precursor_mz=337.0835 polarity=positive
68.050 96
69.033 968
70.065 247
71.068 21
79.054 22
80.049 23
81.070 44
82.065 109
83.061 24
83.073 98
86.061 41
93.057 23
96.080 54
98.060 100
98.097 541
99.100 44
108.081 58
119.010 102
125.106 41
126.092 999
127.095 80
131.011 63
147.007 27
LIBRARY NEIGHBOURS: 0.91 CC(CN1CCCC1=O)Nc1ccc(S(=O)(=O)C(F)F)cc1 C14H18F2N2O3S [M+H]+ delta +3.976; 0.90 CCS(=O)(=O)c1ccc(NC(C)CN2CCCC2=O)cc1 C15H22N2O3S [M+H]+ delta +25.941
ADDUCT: [M+H]+
CANDIDATE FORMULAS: C9H21ClN2O7S (+1.3 ppm), C13H15F3N2O3S (+2.0 ppm), C24H10F2 (+3.5 ppm); 105 CHNOPSFCl formulas within 10 ppm
FORMULA: C13H15F3N2O3S
DIAGNOSTIC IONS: 70.065 = pyrrolinium (proline/pyrrolidine immonium)
SMILES: CC(CN1CCCC1=O)NS(=O)(=O)c1cc(F)c(F)cc1F
NAME: 2,4,5-trifluoro-N-[1-(2-oxopyrrolidin-1-yl)propan-2-yl]benzene-1-sulfonamide
INSTRUMENT: Bruker timsTOF Pro 2
COLLISION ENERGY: 60 eV
CCS: 166.8
